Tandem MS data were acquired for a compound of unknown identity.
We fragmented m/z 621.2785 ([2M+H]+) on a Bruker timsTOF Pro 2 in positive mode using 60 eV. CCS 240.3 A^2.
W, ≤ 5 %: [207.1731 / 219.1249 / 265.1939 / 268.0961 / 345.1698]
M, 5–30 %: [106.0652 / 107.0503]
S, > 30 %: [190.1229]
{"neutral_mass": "310.1351", "precursor_ion": "C30H45N4O6S2+", "fragments": "190.1229 C12H16NO+, 106.0652 C7H8N+", "formula": "C15H22N2O3S", "rdbe": "6", "groups": "amide; sulfonamide; benzene ring", "smiles": "C=CCNS(=O)(=O)Cc1ccc(NC(=O)C(C)(C)C)cc1"}
